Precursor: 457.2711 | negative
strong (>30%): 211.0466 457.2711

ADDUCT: [M+Cl]-
CANDIDATE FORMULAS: C23H41F3O3 (+2.2 ppm), C23H44F2O2S (-3.1 ppm), C19H35FN10 (-3.1 ppm), C25H42O5 (-3.6 ppm); 15 CHNOPSFCl formulas within 5 ppm
FORMULA: C25H42O5
INSTRUMENT: Orbitrap ID-X
COLLISION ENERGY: NCE 20
